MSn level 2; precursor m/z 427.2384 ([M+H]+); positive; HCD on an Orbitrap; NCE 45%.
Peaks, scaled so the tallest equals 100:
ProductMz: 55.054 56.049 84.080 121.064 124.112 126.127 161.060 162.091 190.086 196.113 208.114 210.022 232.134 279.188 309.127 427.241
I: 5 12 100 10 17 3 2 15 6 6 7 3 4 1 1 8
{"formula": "C25H31FN2O3", "smiles": "COc1cccc(CC(=O)N2CCC(N3CCC(Oc4ccccc4F)CC3)CC2)c1"}
